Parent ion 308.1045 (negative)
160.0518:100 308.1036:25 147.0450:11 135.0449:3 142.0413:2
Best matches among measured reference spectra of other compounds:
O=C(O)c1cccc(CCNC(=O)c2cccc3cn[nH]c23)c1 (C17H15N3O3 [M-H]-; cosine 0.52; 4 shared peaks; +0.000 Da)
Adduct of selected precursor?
[M-H]-
Computed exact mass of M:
309.1113
Which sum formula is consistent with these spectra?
C17H15N3O3
Major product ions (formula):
160.0518 C8H6N3O-; 147.0450 C9H7O2-
Determine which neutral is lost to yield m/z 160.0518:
C9H8O2
Structural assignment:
O=C(O)c1ccc(CCNC(=O)c2cccc3cn[nH]c23)cc1
MS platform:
Bruker timsTOF Pro 2
Energy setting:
20 eV
CCS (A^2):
168.6
